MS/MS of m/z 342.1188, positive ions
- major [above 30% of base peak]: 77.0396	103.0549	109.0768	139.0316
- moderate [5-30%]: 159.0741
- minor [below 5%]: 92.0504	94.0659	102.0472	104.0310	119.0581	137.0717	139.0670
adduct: [M+H]+
formula: C16H18ClF2N3O
smiles: Cc1nn(C(F)F)c(C)c1CC(=O)NC(C)c1ccc(Cl)cc1
instrument: Bruker timsTOF Pro 2
collision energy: 60 eV
ccs: 182.4
